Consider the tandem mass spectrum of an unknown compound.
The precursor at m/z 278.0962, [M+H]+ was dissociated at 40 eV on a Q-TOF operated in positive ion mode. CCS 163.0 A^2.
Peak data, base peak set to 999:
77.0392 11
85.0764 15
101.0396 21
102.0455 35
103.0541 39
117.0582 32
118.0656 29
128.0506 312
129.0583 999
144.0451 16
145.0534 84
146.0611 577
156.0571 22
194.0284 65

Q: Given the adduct [M+H]+, what is the neutral mass? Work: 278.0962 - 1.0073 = 277.0889 Da.
30 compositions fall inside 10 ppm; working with C13H15N3O2S (+1.5 ppm; RDBE 8).
Working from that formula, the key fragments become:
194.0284 C9H8NO2S+, loss of C4H8N2
129.0583 C9H7N+, loss of C4H9N2O2S
128.0506 C9H6N+, loss of C4H10N2O2S
Fragments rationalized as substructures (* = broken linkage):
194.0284 *S(=O)(=O)c1cccc2cnccc12
129.0583 *c1cccc2cnccc12
128.0506 *c1cccc2cnccc12
Note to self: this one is NC1CCN(S(=O)(=O)c2cccc3cnccc23)C1, C13H15N3O2S.
